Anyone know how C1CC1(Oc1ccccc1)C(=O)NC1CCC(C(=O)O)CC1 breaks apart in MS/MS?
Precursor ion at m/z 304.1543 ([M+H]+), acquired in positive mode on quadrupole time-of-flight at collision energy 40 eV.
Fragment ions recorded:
161.060 7 C10H9O2+
133.065 85 C9H9O+
131.050 2 C9H7O+
126.092 85 C7H12NO+
115.055 5 C9H7+
109.065 2 C7H9O+
108.081 3 C7H10N+
105.070 100 C8H9+
103.055 13 C8H7+
95.050 3 C6H7O+
91.055 5 C7H7+
83.086 8 C6H11+
81.070 31 C6H9+
79.055 20 C6H7+
77.039 16 C6H5+
